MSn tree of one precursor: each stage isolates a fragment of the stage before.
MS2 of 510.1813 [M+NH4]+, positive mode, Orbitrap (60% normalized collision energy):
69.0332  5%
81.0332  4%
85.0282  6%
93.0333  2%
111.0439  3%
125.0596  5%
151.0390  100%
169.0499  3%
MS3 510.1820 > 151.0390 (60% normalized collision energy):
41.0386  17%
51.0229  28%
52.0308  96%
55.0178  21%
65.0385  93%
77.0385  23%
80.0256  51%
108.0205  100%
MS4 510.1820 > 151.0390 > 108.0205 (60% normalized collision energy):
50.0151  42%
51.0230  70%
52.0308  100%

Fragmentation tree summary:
C20H32NO14+ -(C12H25NO11)-> C8H7O3+ -(C2H3O)-> C6H4O2+
formula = C20H28O14
smiles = c1cc(O)c(OC)cc1C(=O)OCC1OC(OC2(CO)OC(CO)C(O)C2O)C(O)C(O)C1O
name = 6-O-Vanilloylsucrose
